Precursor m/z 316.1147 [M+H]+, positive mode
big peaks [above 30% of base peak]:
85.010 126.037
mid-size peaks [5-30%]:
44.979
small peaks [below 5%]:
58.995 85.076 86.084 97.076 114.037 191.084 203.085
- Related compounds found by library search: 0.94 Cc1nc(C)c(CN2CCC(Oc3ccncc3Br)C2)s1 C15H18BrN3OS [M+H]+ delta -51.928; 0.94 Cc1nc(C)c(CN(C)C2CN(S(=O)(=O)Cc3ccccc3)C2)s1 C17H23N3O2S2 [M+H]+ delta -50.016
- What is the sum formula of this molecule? C13H21N3O2S2
- Determine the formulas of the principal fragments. 126.037 C6H8NS+, 44.979 CHS+
- The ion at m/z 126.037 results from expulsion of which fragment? C7H14N2O2S
- Structural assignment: Cc1nc(C)c(CN2CCN(S(=O)(=O)C3CC3)CC2)s1
- Which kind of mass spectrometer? Orbitrap ID-X
- Energy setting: 60% (normalized)
